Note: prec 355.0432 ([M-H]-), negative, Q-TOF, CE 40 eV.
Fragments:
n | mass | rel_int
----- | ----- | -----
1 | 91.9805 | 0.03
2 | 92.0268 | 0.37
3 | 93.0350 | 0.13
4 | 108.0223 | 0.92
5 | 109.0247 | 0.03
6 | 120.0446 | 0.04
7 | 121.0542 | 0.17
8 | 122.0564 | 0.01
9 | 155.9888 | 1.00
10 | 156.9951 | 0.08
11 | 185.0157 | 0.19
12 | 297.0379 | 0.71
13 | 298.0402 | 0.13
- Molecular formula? C14H16N2O5S2
- Functional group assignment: carboxylic acid; sulfonamide; benzene ring; thiazole
- Annotated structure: C(Oc1ccc(S(=O)(=O)N(C)Cc2scnc2C)cc1)C(=O)O
- Can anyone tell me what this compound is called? 2-(4-{methyl[(4-methyl-1,3-thiazol-5-yl)methyl]sulfamoyl}phenoxy)acetic acid
